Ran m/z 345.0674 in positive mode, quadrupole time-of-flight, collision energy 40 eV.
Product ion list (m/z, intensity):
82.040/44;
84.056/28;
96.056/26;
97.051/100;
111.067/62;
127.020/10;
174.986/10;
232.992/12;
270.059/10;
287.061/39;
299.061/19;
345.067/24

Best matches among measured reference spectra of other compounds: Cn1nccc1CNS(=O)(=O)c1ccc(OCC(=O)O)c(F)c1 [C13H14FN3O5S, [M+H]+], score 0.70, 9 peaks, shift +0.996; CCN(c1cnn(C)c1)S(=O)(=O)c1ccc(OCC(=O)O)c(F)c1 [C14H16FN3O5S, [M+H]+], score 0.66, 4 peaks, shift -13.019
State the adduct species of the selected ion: [M+H]+
Which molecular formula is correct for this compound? C12H13FN4O5S
Ion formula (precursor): C12H14FN4O5S+
Assign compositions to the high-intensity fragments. 299.061 C11H12FN4O3S+; 287.061 C10H12FN4O3S+; 232.992 C8H6FO5S+; 111.067 C4H7N4+; 97.051 C3H5N4+; 96.056 C4H6N3+; 84.056 C3H6N3+; 82.040 C3H4N3+
Resolved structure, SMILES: Cn1nncc1CNS(=O)(=O)c1ccc(OCC(=O)O)c(F)c1
